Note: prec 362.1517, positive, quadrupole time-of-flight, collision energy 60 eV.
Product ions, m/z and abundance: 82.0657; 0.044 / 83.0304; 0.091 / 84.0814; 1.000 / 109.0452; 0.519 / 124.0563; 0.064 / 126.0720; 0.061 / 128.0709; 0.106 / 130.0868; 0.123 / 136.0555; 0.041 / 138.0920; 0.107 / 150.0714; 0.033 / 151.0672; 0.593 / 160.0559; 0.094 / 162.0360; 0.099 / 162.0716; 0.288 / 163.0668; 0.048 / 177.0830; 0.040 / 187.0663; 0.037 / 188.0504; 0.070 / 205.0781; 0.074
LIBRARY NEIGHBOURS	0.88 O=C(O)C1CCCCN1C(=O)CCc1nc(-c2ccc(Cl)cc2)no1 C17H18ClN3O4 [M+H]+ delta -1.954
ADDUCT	[M+H]+
NEUTRAL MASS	361.1438
CANDIDATE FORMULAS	C18H20FN3O4 (+1.8 ppm), C13H30Cl2N3O2P (-2.3 ppm), C16H17F2N7O (-5.1 ppm); 79 CHNOPSFCl formulas within 10 ppm
FORMULA	C18H20FN3O4
RDBE	10
SMILES	Cc1ccc(-c2noc(CCC(=O)N3CCCCC3C(=O)O)n2)cc1F
